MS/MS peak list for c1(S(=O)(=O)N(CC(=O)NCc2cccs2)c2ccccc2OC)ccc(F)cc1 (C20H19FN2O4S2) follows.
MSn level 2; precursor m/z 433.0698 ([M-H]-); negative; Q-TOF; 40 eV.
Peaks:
82.9961	251
95.0300	179
110.0406	88
158.9919	422
174.0029	999
200.0507	28
201.0595	31
265.0215	92
280.0448	195
CCS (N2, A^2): 195.1
